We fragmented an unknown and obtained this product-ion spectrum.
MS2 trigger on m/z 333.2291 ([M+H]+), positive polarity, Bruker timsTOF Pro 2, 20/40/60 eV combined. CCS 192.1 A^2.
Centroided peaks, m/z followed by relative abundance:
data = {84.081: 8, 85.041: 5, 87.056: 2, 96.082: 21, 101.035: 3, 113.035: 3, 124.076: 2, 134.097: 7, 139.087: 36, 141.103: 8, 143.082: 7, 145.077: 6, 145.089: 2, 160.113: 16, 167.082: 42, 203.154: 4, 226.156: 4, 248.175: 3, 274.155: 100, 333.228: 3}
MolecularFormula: C18H28N4O2. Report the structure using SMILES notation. CCCNC(=O)NC(=O)CN1CCC(Nc2ccc(C)cc2)CC1.
